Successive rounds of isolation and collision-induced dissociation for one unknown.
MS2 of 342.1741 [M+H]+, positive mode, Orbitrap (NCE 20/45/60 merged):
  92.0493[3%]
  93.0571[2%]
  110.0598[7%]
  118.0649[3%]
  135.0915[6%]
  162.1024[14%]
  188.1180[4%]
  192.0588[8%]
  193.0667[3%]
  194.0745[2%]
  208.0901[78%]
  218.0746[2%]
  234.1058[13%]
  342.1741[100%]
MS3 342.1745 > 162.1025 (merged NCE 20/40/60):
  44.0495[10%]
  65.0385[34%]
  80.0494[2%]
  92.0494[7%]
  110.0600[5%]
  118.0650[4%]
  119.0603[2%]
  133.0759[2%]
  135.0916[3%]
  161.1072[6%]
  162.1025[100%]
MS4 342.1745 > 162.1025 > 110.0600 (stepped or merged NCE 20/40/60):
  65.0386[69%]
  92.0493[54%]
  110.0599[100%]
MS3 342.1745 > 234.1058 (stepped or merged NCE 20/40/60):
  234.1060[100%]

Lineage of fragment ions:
C18H24N5S+ -(C9H12N2S)-> C9H12N3+
C18H24N5S+ -(C6H8N2)-> C12H16N3S+
What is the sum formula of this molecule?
C18H23N5S
Chemical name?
4-cyclopropyl-2-(methylsulfanyl)-6-{4-[(pyridin-2-yl)methyl]piperazin-1-yl}pyrimidine
Structure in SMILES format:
CSc1nc(C2CC2)cc(N2CCN(Cc3ccccn3)CC2)n1
